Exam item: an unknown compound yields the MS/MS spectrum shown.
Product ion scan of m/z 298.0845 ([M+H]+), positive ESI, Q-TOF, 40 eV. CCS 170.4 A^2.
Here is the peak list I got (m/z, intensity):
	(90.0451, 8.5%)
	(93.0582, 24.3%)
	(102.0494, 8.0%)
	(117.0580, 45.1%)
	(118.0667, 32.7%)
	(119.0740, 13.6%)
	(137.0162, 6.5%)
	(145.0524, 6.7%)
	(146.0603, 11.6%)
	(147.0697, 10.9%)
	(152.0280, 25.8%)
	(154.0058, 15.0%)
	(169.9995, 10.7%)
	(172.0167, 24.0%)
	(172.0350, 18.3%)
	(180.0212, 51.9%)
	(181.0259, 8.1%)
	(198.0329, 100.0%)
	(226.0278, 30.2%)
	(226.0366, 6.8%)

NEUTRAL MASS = 297.0768
PRECURSOR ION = C14H17ClNO4+
FRAGMENTS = 226.0278 C10H9ClNO3+, 198.0329 C9H9ClNO2+, 180.0212 C9H7ClNO+, 172.0167 C7H7ClNO2+, 154.0058 C7H5ClNO+, 152.0280 C8H7ClN+, 146.0603 C9H8NO+, 93.0582 C6H7N+
FORMULA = C14H16ClNO4
RDBE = 7
SMILES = CC(OCC1CC1)C(=O)Nc1ccc(Cl)c(C(=O)O)c1
NAME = 2-chloro-5-[2-(cyclopropylmethoxy)propanamido]benzoic acid
